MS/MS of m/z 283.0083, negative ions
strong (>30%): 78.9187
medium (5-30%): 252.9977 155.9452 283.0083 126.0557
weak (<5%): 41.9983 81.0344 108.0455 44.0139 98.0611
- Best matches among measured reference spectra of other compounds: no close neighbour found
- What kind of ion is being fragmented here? [M-H]-
- Determine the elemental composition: C11H13BrN2O2
- Top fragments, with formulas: 252.9977 C10H10BrN2O-, 155.9452 C5H3BrN-, 126.0557 C6H8NO2-, 78.9187 Br-, 41.9983 CNO-
- Which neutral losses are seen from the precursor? CH2O (formaldehyde) to 252.9977
- What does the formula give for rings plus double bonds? 6
- Translate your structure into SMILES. O=C(NC1(CCO)CC1)c1ccncc1Br
- Instrument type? Orbitrap ID-X, MSn scans merged into one pseudo-MS2
- Collision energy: merged NCE 20/30/40/60
